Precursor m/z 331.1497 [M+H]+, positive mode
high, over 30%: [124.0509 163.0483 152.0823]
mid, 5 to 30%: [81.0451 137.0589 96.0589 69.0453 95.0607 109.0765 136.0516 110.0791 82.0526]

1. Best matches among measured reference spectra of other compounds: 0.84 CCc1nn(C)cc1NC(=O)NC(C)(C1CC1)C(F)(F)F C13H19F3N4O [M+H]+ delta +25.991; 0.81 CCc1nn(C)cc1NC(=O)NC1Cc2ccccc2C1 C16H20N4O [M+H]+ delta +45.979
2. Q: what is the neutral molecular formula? C13H17F3N6O
3. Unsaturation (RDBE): 7
4. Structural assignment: CCc1nn(C)cc1NC(=O)NCc1cc(C(F)(F)F)nn1C
5. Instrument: Bruker timsTOF Pro 2
6. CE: 60 eV
7. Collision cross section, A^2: 175.2
